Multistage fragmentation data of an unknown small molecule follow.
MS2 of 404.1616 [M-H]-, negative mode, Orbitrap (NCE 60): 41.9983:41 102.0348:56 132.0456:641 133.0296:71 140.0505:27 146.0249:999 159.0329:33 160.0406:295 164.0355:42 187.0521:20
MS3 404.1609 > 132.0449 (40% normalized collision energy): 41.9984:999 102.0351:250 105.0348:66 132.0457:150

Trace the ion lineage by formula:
C23H22N3O4- -(C15H16N2O3)-> C8H6NO-
Determine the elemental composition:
C23H23N3O4
Structure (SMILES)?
CC(C)CN1C(=O)CCc2cc(NC(=O)CN3C(=O)c4ccccc4C3=O)ccc21
